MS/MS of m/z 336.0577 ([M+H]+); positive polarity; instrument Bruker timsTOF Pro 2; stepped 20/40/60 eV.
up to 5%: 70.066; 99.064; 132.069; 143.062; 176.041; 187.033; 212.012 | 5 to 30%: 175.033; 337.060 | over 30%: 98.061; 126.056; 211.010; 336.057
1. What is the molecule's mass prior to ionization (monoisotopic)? 335.0495
2. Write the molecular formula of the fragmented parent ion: C15H15ClN3O2S+
3. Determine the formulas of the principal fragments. 211.010 C9H8ClN2S+; 187.033 C10H7N2S+; 175.033 C9H7N2S+; 126.056 C6H8NO2+; 98.061 C5H8NO+; 70.066 C4H8N+
4. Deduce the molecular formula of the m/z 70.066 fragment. C4H8N+
5. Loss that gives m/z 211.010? C6H7NO2
6. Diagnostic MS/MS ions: 70.066 = pyrrolinium (proline/pyrrolidine immonium)
7. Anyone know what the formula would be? C15H14ClN3O2S
8. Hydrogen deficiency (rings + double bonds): 10
9. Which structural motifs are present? amide, lactam, pyridine, thiophene, aryl chloride
10. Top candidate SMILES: O=C(CN1CCCC1=O)Nc1cccnc1-c1ccc(Cl)s1
